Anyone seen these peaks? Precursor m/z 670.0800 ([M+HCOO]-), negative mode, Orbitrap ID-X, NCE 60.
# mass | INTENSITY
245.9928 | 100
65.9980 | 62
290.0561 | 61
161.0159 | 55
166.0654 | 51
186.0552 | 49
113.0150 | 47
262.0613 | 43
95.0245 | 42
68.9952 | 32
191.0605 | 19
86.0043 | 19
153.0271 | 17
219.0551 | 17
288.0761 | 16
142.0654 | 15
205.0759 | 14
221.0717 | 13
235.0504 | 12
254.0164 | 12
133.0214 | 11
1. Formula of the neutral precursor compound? C26H17ClF9N3O3
2. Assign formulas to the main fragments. 133.0214 C4H3F2N2O-; 95.0245 C4H3N2O-; 86.0043 C3HFNO-; 68.9952 CF3-; 65.9980 C3NO-
3. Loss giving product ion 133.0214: C23H15ClF7NO4
4. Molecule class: Naphthalenes / Naphthalenecarboxylic acids and derivatives
5. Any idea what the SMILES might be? O=C(CNC(=O)c1ccc(C2=NOC(c3cc(Cl)cc(C(F)(F)F)c3)(C(F)(F)F)C2)c2ccccc12)NCC(F)(F)F
6. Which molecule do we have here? Afoxolaner
